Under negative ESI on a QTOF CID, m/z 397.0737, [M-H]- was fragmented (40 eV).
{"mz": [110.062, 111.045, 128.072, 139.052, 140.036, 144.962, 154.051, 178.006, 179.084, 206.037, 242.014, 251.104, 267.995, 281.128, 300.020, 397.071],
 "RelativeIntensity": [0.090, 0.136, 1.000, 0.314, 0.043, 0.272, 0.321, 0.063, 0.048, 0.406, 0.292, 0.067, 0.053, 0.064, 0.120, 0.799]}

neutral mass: 398.0800
precursor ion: C18H19Cl2N2O4-
fragments: 242.014 C11H10Cl2NO-; 206.037 C11H9ClNO-; 154.051 C7H8NO3-; 144.962 C6H3Cl2-; 139.052 C6H7N2O2-; 128.072 C6H10NO2-; 111.045 C6H7O2-; 110.062 C6H8NO-
formula: C18H20Cl2N2O4
rdbe: 9
groups: carboxylic acid; amide; benzene ring; pyrrolidine; aryl chloride
smiles: O=C(O)C1CCC(NC(=O)C2CCCN2C(=O)c2cc(Cl)cc(Cl)c2)C1
name: (1R,3S)-3-[1-(3,5-dichlorobenzoyl)pyrrolidine-2-amido]cyclopentane-1-carboxylic acid
